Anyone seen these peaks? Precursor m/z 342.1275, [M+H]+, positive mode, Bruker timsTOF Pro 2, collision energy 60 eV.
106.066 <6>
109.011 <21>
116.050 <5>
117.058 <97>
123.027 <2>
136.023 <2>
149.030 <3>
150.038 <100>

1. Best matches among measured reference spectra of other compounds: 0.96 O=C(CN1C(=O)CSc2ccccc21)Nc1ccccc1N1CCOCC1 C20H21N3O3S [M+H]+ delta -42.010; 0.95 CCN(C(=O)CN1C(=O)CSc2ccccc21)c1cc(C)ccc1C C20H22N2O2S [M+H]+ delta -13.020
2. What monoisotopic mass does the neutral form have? 341.1198
3. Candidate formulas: C10H21ClFN7OS (+0.4 ppm), C18H19N3O2S (+1.2 ppm), C14H19N3O7 (-6.1 ppm), C10H18ClF2N7O2 (+6.9 ppm); 62 CHNOPSFCl formulas within 10 ppm
4. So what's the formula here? C18H19N3O2S
5. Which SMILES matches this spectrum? S1CC(=O)N(CC(=O)NCCNc2ccccc2)c2ccccc21
